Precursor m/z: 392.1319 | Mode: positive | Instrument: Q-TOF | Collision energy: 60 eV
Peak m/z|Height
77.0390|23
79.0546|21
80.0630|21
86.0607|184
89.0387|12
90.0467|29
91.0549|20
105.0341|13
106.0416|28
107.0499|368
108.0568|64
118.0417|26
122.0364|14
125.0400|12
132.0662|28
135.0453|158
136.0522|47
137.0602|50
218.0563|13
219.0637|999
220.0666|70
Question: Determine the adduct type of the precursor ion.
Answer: [M+H]+
Question: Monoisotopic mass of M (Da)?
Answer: 391.1243
Question: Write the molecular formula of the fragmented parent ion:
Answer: C17H21F3NO6+
Question: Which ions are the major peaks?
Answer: 219.0637 C10H10F3O2+, 137.0602 C8H9O2+, 86.0607 C4H8NO+
Question: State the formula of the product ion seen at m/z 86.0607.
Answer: C4H8NO+
Question: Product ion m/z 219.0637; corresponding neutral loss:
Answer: C7H11NO4
Question: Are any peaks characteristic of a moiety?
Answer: 77.0390 = phenyl
Question: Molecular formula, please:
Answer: C17H20F3NO6
Question: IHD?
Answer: 7
Question: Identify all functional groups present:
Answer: carboxylic acid; amide; methoxy; benzene ring; morpholine; trifluoromethyl
Question: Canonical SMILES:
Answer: COc1cc(CCC(=O)N2CCOC(C(=O)O)C2)ccc1OCC(F)(F)F
Question: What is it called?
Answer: 4-{3-[3-methoxy-4-(2,2,2-trifluoroethoxy)phenyl]propanoyl}morpholine-2-carboxylic acid
